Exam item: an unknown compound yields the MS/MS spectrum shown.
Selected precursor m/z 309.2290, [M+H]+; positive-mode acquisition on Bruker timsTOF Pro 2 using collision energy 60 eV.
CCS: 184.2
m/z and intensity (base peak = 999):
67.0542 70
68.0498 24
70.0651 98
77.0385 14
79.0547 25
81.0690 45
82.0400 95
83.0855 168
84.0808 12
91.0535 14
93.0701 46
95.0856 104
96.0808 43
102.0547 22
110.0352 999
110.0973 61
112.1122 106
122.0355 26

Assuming [M+H]+, what neutral mass results? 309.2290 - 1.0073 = 308.2217 Da.
At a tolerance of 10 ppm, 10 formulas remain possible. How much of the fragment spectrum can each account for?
C16H28N4O2 +1.6 ppm, 100%
C14H33N2O3P -3.8 ppm, 77%
C14H27F3N4 +9.5 ppm, 89%
Scoring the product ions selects C16H28N4O2 (mass error +1.6 ppm, RDBE 5).
Formulas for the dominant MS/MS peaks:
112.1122 C7H14N+, loss of C9H15N3O2
110.0973 C7H12N+, loss of C9H17N3O2
110.0352 C4H4N3O+, loss of C12H25NO
95.0856 C7H11+, loss of C9H18N4O2
93.0701 C7H9+, loss of C9H20N4O2
83.0855 C6H11+, loss of C10H18N4O2
82.0400 C3H4N3+, loss of C13H25NO2
70.0651 C4H8N+, loss of C12H21N3O2
67.0542 C5H7+, loss of C11H22N4O2
These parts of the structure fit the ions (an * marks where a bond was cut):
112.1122 *N1CCCC(*)(C)CC1
110.0973 *N1CCCC(*)(C)CC1
110.0352 *C(=O)Nc1cnn(*)c1
82.0400 *Nc1cnn(*)c1
Final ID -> O=C(Nc1cnn(C(C)(C)C)c1)N1CCCC(C)(OC)CC1 | C16H28N4O2
